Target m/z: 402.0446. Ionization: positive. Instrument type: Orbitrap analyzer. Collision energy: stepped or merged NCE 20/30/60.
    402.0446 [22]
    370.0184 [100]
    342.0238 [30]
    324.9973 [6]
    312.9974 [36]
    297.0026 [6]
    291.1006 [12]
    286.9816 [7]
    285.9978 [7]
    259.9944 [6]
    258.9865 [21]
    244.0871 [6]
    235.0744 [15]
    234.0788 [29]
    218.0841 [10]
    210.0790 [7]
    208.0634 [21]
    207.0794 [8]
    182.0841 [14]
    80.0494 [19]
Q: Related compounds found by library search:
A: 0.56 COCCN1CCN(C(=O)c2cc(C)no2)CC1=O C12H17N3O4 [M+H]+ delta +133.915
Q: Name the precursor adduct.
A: [M+H]+
Q: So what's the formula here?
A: C18H16BrN3O3
Q: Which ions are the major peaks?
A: 370.0184 C17H13BrN3O2+, 342.0238 C16H13BrN3O+, 312.9974 C15H10BrN2O+
Q: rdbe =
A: 12
Q: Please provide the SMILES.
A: COC(=O)CCC1N=C(c2ccccn2)c2cc(Br)ccc2NC1=O
